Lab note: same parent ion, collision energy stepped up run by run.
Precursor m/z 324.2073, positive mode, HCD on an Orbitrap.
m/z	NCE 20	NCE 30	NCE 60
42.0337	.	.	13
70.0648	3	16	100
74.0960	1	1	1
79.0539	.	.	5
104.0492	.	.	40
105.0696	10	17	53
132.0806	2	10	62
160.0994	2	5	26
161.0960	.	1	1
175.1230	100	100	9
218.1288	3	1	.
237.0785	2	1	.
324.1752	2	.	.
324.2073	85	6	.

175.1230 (C11H15N2+) dominates at low energy and 70.0648 (C4H8N+) at high energy.
- What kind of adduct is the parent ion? [M+H]+
- For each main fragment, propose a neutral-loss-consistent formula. 175.1230 C11H15N2+, 160.0994 C10H12N2+, 132.0806 C9H10N+, 105.0696 C8H9+, 104.0492 C7H6N+, 70.0648 C4H8N+, 42.0337 C2H4N+
- Neutral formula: C20H25N3O
- Annotated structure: Cc1ccc(CNC(=O)CN2CCN(c3ccccc3)CC2)cc1
